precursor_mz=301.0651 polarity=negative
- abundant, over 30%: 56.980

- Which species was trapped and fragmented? [M-H]-
- Best-fit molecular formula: C15H14N2O3S
- Identified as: 1-(3-phenyl-1,2-thiazole-5-carbonyl)pyrrolidine-3-carboxylic acid
- SMILES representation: C1CC(C(=O)O)CN1C(=O)c1cc(-c2ccccc2)ns1
- Instrument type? Orbitrap ID-X
- Which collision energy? NCE 60
